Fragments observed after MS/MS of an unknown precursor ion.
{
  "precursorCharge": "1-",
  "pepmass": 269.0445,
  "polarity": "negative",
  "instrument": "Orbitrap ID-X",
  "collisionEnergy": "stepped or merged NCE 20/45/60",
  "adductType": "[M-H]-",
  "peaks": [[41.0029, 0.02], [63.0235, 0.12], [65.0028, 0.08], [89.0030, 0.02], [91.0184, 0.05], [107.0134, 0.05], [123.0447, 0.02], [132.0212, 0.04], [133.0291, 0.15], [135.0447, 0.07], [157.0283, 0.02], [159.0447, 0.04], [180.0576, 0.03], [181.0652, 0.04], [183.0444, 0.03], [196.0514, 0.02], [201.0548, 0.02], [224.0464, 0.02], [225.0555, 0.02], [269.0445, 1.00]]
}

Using [M-H]-, the arithmetic 269.0445 + 1.0073 gives 270.0518 Da for M.
19 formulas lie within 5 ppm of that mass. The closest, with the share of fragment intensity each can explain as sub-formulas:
C9H11N4O4P -0.1 ppm, 87%
C10H11ClN4O3 -0.7 ppm, 83%
C13H12F2O2S -3.1 ppm, 93%
C15H10O5 -3.9 ppm, 90%
Parsimony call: C15H10O5 (-3.9 ppm, RDBE 11) beats C13H12F2O2S, which covers the fragments equally but needs more heteroatom kinds.
Annotated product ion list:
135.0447 C8H7O2-, loss of C7H2O3
133.0291 C8H5O2-, loss of C7H4O3
132.0212 C8H4O2-, loss of C7H5O3
91.0184 C6H3O-, loss of C9H6O4
63.0235 C5H3-, loss of C10H6O5
Rough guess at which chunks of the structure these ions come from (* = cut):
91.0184 *c1ccc(O)cc1
How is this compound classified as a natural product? Shikimates and Phenylpropanoids / Isoflavonoids / Isoflavones
Spectrum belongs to genistein (C15H10O5); structure given as O=c1c(-c2ccc(O)cc2)coc2cc(O)cc(O)c12.
